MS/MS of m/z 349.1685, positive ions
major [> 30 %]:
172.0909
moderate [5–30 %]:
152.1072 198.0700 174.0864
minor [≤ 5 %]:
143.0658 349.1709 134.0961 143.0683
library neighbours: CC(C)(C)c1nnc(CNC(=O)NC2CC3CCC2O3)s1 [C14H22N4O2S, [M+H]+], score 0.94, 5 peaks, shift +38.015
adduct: [M+H]+
candidate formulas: C16H28O6S (+1.6 ppm), C17H24N4O2S (-2.2 ppm), C17H21F5N2 (-3.6 ppm), C24H25Cl (-9.3 ppm); 59 CHNOPSFCl formulas within 10 ppm
formula: C17H24N4O2S
smiles: CC(C)(C)c1nnc(CNC(=O)NC(CO)Cc2ccccc2)s1
name: 3-[(5-tert-butyl-1,3,4-thiadiazol-2-yl)methyl]-1-(1-hydroxy-3-phenylpropan-2-yl)urea
instrument: Bruker timsTOF Pro 2
collision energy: 20 eV
ccs: 183.9
